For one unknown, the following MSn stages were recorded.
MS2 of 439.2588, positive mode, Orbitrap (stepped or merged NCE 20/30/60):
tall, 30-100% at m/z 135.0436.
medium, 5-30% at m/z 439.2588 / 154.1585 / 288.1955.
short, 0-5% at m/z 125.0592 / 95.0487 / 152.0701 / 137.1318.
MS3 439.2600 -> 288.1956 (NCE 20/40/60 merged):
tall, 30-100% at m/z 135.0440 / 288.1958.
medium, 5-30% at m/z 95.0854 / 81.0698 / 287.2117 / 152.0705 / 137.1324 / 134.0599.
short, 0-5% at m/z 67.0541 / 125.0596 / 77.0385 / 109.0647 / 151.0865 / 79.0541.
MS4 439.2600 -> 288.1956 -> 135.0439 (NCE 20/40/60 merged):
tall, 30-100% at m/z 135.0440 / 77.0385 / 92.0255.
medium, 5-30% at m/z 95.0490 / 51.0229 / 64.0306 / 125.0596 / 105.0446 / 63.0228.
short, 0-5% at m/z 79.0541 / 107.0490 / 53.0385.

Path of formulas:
C26H35N2O4+ -(C8H9NO2)-> C18H26NO2+ -(C10H19N)-> C8H7O2+
The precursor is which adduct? [M+H]+
Determine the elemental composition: C26H34N2O4
Structure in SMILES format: COc1ccc(C(=O)NCC2(C)CC(NC(=O)c3ccc(OC)cc3)CC(C)(C)C2)cc1
